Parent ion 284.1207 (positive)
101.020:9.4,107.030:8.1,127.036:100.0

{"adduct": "[M+H]+", "candidate_formulas": "C13H15F2N3O2 (+0.7 ppm), C18H18ClN (+2.3 ppm), C8H18FN5O3S (+7.0 ppm); 19 CHNOPSFCl formulas within 10 ppm", "formula": "C13H15F2N3O2", "precursor_ion": "C13H16F2N3O2+", "fragments": "127.036 C7H5F2+, 107.030 C7H4F+", "name": "1-[(2,6-difluorophenyl)methyl]pyrrolidine-3,4-dicarboxamide", "smiles": "NC(=O)C1CN(Cc2c(F)cccc2F)CC1C(N)=O", "instrument": "Bruker timsTOF Pro 2", "collision_energy": "60 eV", "ccs": "159.2"}
